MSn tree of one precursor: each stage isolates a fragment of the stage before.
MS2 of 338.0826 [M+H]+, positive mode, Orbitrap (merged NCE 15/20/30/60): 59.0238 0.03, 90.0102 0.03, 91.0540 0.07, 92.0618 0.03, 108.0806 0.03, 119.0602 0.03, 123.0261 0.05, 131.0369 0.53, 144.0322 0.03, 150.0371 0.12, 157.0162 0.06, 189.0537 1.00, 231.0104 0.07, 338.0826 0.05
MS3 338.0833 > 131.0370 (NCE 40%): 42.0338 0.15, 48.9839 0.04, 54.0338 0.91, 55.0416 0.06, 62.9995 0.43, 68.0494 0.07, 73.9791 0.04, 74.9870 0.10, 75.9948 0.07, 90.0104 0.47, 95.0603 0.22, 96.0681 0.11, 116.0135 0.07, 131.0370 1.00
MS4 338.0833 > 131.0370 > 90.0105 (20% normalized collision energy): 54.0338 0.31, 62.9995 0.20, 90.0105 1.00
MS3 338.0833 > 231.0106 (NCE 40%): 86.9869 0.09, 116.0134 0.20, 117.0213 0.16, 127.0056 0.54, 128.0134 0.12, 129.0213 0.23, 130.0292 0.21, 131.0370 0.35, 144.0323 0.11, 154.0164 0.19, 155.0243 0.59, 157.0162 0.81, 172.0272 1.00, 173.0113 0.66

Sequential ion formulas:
C14H17ClN5OS+ -(C9H9N3OS)-> C5H8ClN2+ -(C2H3N)-> C3H5ClN+
C14H17ClN5OS+ -(C7H9N)-> C7H8ClN4OS+
Formula	C14H16ClN5OS
Smiles	Cc1ccc(NC(=S)NNC(=O)c2c(Cl)c(C)nn2C)cc1
Name	2-[(4-chloro-1,3-dimethyl-1H-pyrazol-5-yl)carbonyl]-N-(4-methylphenyl)hydrazinecarbothioamide
